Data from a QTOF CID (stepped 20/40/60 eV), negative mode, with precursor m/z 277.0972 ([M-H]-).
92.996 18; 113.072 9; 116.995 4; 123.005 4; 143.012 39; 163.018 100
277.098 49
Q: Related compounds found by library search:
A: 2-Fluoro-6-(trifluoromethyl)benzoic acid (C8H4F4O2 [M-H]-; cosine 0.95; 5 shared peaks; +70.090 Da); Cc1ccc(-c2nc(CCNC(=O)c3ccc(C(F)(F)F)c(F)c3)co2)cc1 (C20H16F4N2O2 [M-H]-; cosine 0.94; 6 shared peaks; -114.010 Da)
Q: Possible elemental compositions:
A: C12H14F4N2O (+0.9 ppm), C10H11FN8O (+1.8 ppm), C11H19ClN2O4 (+4.1 ppm); 26 CHNOPSFCl formulas within 10 ppm
Q: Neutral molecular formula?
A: C12H14F4N2O
Q: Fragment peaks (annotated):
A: 163.018 C7H3F4-; 143.012 C7H2F3-; 113.072 C5H9N2O-
Q: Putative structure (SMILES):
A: CC(CN)N(C)C(=O)c1cc(F)cc(C(F)(F)F)c1
